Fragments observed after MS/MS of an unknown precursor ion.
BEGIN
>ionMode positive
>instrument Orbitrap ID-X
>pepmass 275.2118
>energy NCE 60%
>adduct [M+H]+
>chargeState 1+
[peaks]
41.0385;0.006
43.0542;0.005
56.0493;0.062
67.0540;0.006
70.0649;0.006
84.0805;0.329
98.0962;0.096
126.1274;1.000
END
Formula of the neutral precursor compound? C17H26N2O. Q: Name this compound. Ropivacaine. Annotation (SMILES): CCCN1CCCCC1C(=O)Nc1c(C)cccc1C.
